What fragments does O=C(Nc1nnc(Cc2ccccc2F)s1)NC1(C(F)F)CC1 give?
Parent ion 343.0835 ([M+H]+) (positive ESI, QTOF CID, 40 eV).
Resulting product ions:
abundant (30-100%): 210.050 [C9H9FN3S+], 114.013 [C3H4N3S+]
less abundant (5-30%): 236.030 [C10H7FN3OS+], 193.024 [C9H6FN2S+], 139.992 [C4H2N3OS+], 109.045, 75.002
CCS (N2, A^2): 176.4
